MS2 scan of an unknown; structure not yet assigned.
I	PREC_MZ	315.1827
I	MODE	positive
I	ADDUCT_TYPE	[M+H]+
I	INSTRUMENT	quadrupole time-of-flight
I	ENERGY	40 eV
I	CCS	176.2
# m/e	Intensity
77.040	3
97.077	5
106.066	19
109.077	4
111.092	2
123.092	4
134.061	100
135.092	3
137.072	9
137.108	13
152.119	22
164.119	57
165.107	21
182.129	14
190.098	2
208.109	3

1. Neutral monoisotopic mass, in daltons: 314.1743
2. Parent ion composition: C17H23N4O2+
3. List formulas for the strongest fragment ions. 182.129 C9H16N3O+; 164.119 C9H14N3+; 152.119 C8H14N3+; 137.108 C8H13N2+; 137.072 C7H9N2O+; 134.061 C8H8NO+; 106.066 C7H8N+; 97.077 C5H9N2+
4. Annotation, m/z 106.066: C7H8N+
5. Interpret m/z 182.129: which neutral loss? C8H7NO
6. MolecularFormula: C17H22N4O2
7. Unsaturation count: 9
8. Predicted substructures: amide; pyridine; imidazole
9. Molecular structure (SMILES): CCn1ccnc1C1OCCC1NC(=O)Cc1ccc(C)nc1
10. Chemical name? N-[(2S,3S)-2-(1-ethyl-1H-imidazol-2-yl)oxolan-3-yl]-2-(6-methylpyridin-3-yl)acetamide
